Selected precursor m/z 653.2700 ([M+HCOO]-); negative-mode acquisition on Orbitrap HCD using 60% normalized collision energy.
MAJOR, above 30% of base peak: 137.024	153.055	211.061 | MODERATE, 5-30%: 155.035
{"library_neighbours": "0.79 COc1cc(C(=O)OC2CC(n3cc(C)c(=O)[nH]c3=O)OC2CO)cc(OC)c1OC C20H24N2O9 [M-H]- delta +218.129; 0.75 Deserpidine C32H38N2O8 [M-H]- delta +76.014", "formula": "C33H40N2O9", "class": "Alkaloids and derivatives > Yohimbine alkaloids", "groups": "ester, methoxy, tertiary amine, benzene ring, indole, piperidine", "smiles": "COC(=O)C1C2CC3c4[nH]c5cc(OC)ccc5c4CCN3CC2CC(OC(=O)c2cc(OC)c(OC)c(OC)c2)C1OC", "name": "reserpine"}
